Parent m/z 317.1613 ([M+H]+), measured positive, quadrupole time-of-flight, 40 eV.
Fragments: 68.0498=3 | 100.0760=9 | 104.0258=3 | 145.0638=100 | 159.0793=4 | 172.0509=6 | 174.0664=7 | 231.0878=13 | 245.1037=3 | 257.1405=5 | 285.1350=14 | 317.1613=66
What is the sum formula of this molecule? C16H20N4O3
Identify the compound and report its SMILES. COCC1CC(OC)CN1C(=O)c1ccc(-n2cnnc2)cc1
